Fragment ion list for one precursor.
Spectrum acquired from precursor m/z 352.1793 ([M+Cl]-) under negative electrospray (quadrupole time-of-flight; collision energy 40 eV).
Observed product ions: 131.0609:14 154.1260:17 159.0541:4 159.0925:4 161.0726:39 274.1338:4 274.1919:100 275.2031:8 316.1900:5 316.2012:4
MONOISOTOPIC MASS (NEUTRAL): 317.2103
Elemental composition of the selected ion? C18H27ClN3O2-
Peak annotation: 316.2012 C18H26N3O2-; 274.1919 C16H24N3O-; 161.0726 C9H9N2O-; 159.0925 C10H11N2-; 131.0609 C8H7N2-
Which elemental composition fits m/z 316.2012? C18H26N3O2-
NEUTRAL_LOSSES: ClH (hydrogen chloride) to 316.2012
Proposed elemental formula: C18H27N3O2
Compute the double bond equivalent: 7
Substructure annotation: amide; aniline nitrogen; benzene ring
Assigned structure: CC(=O)Nc1ccc(C)cc1NCC(=O)NC1CCC(C)CC1
